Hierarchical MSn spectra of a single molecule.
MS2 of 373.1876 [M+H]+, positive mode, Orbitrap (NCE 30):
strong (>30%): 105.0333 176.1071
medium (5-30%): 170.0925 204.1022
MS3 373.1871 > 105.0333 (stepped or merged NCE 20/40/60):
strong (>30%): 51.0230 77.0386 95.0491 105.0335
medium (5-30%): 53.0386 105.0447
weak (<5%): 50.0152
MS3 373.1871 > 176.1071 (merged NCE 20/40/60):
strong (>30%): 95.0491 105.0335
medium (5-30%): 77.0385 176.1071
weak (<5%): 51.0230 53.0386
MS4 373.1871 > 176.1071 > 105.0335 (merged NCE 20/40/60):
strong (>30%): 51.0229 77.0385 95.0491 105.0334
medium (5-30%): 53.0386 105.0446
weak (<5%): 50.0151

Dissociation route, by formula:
C19H25N4O4+ -(C12H20N4O3)-> C7H5O+
C19H25N4O4+ -(C8H11N3O3)-> C11H14NO+ -(C4H9N)-> C7H5O+
Best-fit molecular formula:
C19H24N4O4
Structure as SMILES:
CC(C)C(NC(=O)c1ccccc1)C(=O)NCc1cc(=O)n(C)c(=O)n1C
